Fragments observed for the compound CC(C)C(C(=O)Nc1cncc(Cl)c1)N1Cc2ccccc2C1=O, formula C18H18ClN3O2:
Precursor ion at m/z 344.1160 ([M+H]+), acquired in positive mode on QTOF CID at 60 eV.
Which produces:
91.054: 0.14 | 116.050: 0.30 | 132.045: 0.06 | 134.060: 1.00 | 146.060: 0.37 | 188.108: 0.14
CCS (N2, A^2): 186.5
